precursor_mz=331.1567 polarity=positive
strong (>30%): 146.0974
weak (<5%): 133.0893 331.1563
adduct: [M+H]+
neutral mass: 330.1481
formula: C20H18N4O
groups: aniline nitrogen; nitrile; benzene ring; pyrimidine
smiles: c12ccccc1nc(CN1CCCc3ccccc31)n(CC#N)c2=O
instrument: Bruker timsTOF Pro 2
collision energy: 20 eV
ccs: 180.9
